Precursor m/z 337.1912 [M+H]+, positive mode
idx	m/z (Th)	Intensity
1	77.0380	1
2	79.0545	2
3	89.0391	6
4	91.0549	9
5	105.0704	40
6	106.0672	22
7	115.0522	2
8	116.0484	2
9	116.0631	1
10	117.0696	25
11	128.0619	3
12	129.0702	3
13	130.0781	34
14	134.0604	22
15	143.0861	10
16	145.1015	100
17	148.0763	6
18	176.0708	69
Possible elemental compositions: C21H24N2O2 (+0.4 ppm), C13H28N4O4S (+2.4 ppm), C14H29FN4S2 (+6.4 ppm), C17H30ClFO3 (-8.4 ppm), C18H28N2O2S (-9.6 ppm); 31 CHNOPSFCl formulas within 10 ppm
Determine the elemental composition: C21H24N2O2
Note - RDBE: 11
Identify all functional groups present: amide; benzene ring
Proposed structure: CC(=O)NCc1ccc(C(=O)NC(c2ccc(C)cc2)C2CC2)cc1
Which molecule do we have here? N-[cyclopropyl(4-methylphenyl)methyl]-4-(acetamidomethyl)benzamide
MS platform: Bruker timsTOF Pro 2
Which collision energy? 40 eV
CCS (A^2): 191.5
